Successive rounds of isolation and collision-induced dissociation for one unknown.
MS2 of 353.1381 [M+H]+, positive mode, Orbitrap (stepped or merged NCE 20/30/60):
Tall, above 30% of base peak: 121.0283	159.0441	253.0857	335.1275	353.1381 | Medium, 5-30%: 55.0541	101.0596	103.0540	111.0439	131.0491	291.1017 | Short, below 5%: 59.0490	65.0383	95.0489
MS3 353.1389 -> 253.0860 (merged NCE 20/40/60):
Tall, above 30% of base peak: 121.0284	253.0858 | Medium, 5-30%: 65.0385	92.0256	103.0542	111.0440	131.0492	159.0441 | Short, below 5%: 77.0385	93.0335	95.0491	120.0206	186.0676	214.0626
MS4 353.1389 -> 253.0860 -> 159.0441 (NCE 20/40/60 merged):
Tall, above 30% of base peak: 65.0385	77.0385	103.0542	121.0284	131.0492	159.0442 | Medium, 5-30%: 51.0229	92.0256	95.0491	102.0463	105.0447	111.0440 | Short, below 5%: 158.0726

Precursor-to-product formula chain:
C21H21O5+ -(C5H8O2)-> C16H13O3+ -(C6H6O)-> C10H7O2+
Formula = C21H20O5
Smiles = c1cc(C(=O)c2ccc(OCC#C)cc2)ccc1OCCCCC(=O)O
